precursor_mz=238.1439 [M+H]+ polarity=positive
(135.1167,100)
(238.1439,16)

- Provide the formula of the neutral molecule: C13H19NO3
- Tentative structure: O=C(O)CNC(=O)C12CC3CC(CC(C3)C1)C2
- Which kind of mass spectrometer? Orbitrap ID-X
- CE: 20% (normalized)
